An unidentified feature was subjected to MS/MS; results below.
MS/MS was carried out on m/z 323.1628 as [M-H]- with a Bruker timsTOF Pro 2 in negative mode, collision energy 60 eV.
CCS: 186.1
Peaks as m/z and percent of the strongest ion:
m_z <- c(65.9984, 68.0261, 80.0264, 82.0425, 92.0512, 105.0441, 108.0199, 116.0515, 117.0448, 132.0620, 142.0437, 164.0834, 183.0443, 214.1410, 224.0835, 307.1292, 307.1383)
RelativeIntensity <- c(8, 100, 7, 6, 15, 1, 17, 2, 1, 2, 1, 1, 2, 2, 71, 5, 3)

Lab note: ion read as [M-H]-, so M = 323.1628 + 1.0073 = 324.1701 Da.
For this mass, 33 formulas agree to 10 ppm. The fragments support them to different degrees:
C17H20N6O +0.7 ppm, 98%
C14H21FN6O2 -2.9 ppm, 97%
C14H26F2N2O2S +5.5 ppm, 98%
C14H24N6OS -9.7 ppm, 98%
Tied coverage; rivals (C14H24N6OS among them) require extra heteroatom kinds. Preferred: C17H20N6O, +0.7 ppm, RDBE 11.
Fragment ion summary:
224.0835 C13H10N3O-, loss of C4H9N3
108.0199 C4H2N3O-, loss of C13H17N3
82.0425 C3H4N3-, loss of C14H15N3O
80.0264 C3H2N3-, loss of C14H17N3O
68.0261 C2H2N3-, loss of C15H17N3O
Substructures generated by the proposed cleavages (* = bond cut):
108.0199 *C(=O)Cn1cncn1
82.0425 *Cn1cncn1
80.0264 *Cn1cncn1
68.0261 *n1cncn1
Final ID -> CC(C)(C)c1cc(NC(=O)Cn2cncn2)n(-c2ccccc2)n1 | C17H20N6O
